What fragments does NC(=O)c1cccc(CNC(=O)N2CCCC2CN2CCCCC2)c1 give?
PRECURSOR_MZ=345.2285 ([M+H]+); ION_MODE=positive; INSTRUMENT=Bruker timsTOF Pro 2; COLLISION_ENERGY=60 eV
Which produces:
{"data": [[77.039,0.059,"C6H5+"],[79.055,0.090,"C6H7+"],[84.082,0.601,"C5H10N+"],[86.097,0.135,"C5H12N+"],[98.097,0.031,"C6H12N+"],[106.066,0.298,"C7H8N+"],[116.050,0.036,"C8H6N+"],[134.061,1.000,"C8H8NO+"]]}
CCS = 178.4
